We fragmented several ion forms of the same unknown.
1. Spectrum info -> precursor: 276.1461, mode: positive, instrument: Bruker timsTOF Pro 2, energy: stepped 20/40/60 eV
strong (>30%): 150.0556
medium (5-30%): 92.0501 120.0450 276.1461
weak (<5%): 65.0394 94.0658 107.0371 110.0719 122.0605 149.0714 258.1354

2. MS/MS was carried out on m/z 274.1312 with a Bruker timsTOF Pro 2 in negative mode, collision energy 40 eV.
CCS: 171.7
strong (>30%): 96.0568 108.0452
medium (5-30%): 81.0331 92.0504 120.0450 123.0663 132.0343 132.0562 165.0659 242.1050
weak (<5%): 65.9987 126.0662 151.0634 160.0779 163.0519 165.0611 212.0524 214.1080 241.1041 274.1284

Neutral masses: 275.1388 from 276.1461 as [M+H]+, 275.1385 from 274.1312 as [M-H]-.
Top-ranked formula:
C13H17N5O2
Peak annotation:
from the [M+H]+ precursor, 150.0556 C8H8NO2+; 120.0450 C7H6NO+; 94.0658 C6H8N+; 92.0501 C6H6N+
Any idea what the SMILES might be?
CCc1nc(CNC(=O)c2ccc(C)nc2OC)n[nH]1
